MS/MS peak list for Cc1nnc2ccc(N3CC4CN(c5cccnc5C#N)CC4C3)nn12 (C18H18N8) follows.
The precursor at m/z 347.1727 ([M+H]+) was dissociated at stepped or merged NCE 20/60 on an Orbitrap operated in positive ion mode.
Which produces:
Mz:44.049; h:2; id:C2H6N+
Mz:80.049; h:3; id:C5H6N+
Mz:82.065; h:10; id:C5H8N+
Mz:135.066; h:26; id:C6H7N4+
Mz:146.071; h:7; id:C8H8N3+
Mz:157.076; h:2; id:C10H9N2+
Mz:162.077; h:3; id:C7H8N5+
Mz:170.071; h:3; id:C10H8N3+
Mz:176.093; h:3; id:C8H10N5+
Mz:184.087; h:3; id:C11H10N3+
Mz:347.172; h:100; id:C18H19N8+
